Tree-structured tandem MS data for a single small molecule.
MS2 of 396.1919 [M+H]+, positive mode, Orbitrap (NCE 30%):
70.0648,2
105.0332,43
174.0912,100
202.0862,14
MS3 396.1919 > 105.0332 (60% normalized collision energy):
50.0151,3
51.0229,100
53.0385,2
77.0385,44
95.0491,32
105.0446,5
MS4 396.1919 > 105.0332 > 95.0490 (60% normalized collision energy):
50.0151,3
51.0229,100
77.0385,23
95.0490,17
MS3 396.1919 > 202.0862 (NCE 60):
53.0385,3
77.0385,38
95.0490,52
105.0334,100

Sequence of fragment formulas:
C22H26N3O4+ -(C15H21N3O3)-> C7H5O+
C22H26N3O4+ -(C10H14N2O2)-> C12H12NO2+
- From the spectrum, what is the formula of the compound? C22H25N3O4
- Which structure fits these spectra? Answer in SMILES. O=C(NC1CCN(C(=O)c2ccoc2)CC1)C1CCCN1C(=O)c1ccccc1
